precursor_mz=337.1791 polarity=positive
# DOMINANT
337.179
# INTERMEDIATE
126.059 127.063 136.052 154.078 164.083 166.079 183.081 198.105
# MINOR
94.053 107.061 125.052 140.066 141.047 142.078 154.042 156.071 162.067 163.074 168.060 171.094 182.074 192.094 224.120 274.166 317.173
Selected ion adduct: [M+H]+
Formula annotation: C15H21FN6O2
What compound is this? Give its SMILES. CCc1ncnc(N2CC(OC)CC2c2n[nH]c(=O)n2CC)c1F
Instrument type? Bruker timsTOF Pro 2
Collision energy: 20/40/60 eV combined
Collision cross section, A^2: 177.8
